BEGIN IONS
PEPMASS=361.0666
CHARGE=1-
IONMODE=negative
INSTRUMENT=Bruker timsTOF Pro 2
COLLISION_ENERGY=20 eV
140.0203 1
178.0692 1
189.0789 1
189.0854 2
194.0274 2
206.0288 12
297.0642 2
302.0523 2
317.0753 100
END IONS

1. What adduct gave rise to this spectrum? [M-H]-
2. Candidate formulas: C17H15FN2O4S (+0.6 ppm), C17H21ClF2S2 (-0.7 ppm), C12H13ClF6N4 (+1.6 ppm), C11H19N6O2PS2 (-2.7 ppm), C10H15ClF4N6S (+9.7 ppm); 139 CHNOPSFCl formulas within 10 ppm
3. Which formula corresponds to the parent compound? C17H15FN2O4S
4. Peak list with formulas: 317.0753 C16H14FN2O2S-
5. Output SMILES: CN(C(=O)c1ccc(C(=O)O)s1)C1CCN(c2ccccc2F)C1=O
